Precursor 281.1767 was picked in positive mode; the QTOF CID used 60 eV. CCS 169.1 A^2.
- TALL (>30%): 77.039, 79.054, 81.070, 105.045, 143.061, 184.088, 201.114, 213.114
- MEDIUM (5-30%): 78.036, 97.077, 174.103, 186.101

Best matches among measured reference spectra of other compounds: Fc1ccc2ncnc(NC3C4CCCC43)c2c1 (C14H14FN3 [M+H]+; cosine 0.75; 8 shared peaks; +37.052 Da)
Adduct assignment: [M+H]+
What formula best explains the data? C17H20N4
Q: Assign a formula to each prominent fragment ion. 201.114 C11H13N4+; 184.088 C11H10N3+; 105.045 C6H5N2+
What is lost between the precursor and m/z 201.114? C6H8
Structural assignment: Cc1nc(-c2cccnc2)nc(N2CC3CCC2C3)c1C
Name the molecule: 2-[5,6-dimethyl-2-(pyridin-3-yl)pyrimidin-4-yl]-2-azabicyclo[2.2.1]heptane
